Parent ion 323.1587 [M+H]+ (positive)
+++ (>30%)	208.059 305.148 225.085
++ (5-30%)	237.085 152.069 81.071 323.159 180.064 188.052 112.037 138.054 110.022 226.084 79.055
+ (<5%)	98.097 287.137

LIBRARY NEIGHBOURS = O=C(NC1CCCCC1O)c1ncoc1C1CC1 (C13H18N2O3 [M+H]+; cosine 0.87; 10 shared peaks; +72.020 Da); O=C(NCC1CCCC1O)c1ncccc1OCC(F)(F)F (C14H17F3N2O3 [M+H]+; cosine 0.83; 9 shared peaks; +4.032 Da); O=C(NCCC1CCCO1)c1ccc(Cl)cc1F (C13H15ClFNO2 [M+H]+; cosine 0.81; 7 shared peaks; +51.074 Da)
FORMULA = C14H21F3N2O3
FRAGMENTS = 305.148 C14H20F3N2O2+; 237.085 C9H12F3N2O2+; 225.085 C8H12F3N2O2+; 208.059 C8H9F3NO2+; 188.052 C8H8F2NO2+; 180.064 C7H9F3NO+; 152.069 C6H9F3N+; 81.071 C6H9+
SMILES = O=C(NCC1CCCC1O)C1CCCN(CC(F)(F)F)C1=O
NAME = N-{[(1S,2R)-2-hydroxycyclopentyl]methyl}-2-oxo-1-(2,2,2-trifluoroethyl)piperidine-3-carboxamide
INSTRUMENT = Bruker timsTOF Pro 2
COLLISION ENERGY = 20/40/60 eV combined
CCS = 169.6
